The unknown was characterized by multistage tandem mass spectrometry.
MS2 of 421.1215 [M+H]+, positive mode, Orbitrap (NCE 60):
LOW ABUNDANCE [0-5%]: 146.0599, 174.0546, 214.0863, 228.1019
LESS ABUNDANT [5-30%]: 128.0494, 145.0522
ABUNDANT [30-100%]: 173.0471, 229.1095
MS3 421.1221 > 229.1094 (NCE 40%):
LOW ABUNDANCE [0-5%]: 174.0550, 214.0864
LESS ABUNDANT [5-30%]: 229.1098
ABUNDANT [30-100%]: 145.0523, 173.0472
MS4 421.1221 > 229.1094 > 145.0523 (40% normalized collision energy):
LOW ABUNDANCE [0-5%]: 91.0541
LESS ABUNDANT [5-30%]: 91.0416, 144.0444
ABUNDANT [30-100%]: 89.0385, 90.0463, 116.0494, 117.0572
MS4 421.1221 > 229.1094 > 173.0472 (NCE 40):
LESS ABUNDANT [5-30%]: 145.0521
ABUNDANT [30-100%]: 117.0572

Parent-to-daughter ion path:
C23H21N2O4S+ -(C9H6NO2S)-> C14H15NO2+ -(C5H8O)-> C9H7NO+
C23H21N2O4S+ -(C9H6NO2S)-> C14H15NO2+ -(C4H8)-> C10H7NO2+
formula: C23H20N2O4S
smiles: c1cc(S(=O)(=O)Nc2ccc3oc4c(c3c2)C(=O)CC(C)(C)C4)c2ncccc2c1
name: N-(7,7-dimethyl-9-oxo-6,7,8,9-tetrahydrodibenzo[b,d]furan-2-yl)-8-quinolinesulfonamide
